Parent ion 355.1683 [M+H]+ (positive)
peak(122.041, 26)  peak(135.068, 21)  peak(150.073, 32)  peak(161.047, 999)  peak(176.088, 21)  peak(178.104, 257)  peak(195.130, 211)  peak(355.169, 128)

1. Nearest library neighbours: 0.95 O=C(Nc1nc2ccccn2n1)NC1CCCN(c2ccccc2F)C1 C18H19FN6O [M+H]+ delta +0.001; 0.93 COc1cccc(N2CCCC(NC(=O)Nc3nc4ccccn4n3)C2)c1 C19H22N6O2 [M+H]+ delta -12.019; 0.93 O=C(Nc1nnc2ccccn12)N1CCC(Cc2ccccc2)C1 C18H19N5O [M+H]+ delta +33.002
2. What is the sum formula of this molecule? C18H19FN6O
3. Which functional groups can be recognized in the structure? aniline nitrogen, urea, benzene ring, pyridine, piperidine, aryl fluoride
4. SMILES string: O=C(Nc1nc2ccccn2n1)NC1CCCN(c2cccc(F)c2)C1
5. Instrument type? Bruker timsTOF Pro 2
6. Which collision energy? stepped 20/40/60 eV
7. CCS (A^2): 184.9
